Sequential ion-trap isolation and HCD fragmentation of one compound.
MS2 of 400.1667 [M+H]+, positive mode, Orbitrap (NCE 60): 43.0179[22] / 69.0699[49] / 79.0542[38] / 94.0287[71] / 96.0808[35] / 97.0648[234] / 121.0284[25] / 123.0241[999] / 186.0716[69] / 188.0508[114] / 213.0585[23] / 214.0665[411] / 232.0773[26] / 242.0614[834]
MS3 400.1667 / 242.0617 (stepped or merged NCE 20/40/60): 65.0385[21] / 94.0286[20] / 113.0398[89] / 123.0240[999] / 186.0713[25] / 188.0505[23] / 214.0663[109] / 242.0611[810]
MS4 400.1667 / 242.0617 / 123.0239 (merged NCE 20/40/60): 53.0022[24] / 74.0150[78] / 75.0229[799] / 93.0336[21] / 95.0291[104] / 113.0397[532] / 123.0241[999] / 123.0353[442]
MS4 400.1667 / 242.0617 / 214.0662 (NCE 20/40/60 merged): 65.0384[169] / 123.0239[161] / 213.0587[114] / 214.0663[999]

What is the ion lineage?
C21H23FN3O4+, minus C7H14N2O2 gives C14H9FNO2+, minus C7H5NO gives C7H4FO+
C21H23FN3O4+, minus C7H14N2O2 gives C14H9FNO2+, minus CO gives C13H9FNO+
Determine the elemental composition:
C21H22FN3O4
Putative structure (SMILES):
NC(=O)C1(CNC(=O)c2cccc(NC(=O)c3ccc(F)cc3)c2)CCOCC1
